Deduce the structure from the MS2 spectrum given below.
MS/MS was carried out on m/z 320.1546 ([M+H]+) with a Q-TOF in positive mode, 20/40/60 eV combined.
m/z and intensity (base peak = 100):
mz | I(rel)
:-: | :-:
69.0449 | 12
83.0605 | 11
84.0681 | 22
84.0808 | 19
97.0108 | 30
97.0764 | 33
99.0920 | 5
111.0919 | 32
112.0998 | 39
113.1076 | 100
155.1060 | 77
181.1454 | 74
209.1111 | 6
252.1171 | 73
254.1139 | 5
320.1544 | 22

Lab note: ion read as [M+H]+, so M = 320.1546 - 1.0073 = 319.1473 Da.
Q: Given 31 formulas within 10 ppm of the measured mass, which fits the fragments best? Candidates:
C12H22FN5O2S -1.6 ppm, 100%
C15H21N5OS +2.0 ppm, 99%
C13H26N3O2PS -3.2 ppm, 86%
C12H19F2N5O3 +5.4 ppm, 93%
C12H25N5OS2 -8.6 ppm, 85%
Rather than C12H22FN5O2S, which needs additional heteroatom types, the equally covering C15H21N5OS is selected (+2.0 ppm, RDBE 8).
Subformula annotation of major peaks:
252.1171 C12H18N3OS+, loss of C3H4N2
181.1454 C9H17N4+, loss of C6H5NOS
155.1060 C7H13N3O+, loss of C8H9N2S
113.1076 C6H13N2+, loss of C9H9N3OS
112.0998 C6H12N2+, loss of C9H10N3OS
111.0919 C6H11N2+, loss of C9H11N3OS
97.0764 C5H9N2+, loss of C10H13N3OS
Fragment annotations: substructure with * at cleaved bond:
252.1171 *C1CN(C(=O)NCc2ccsc2)CCN1CC
181.1454 *N1CCN(CC)C(c2ncc[nH]2)C1
155.1060 *NC(=O)N1CCN(CC)C(*)C1
113.1076 *C1CN(*)CCN1CC
Compound: CCN1CCN(C(=O)NCc2ccsc2)CC1c1ncc[nH]1; Formula: C15H21N5OS
